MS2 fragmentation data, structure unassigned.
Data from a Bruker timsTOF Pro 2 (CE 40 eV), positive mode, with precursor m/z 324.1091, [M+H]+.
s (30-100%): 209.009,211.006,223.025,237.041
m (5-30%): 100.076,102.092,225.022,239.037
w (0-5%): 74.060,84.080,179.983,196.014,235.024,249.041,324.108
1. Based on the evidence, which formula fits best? C13H17ClF3N3O
2. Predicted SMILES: OCCN1CCCN(c2ncc(C(F)(F)F)cc2Cl)CC1
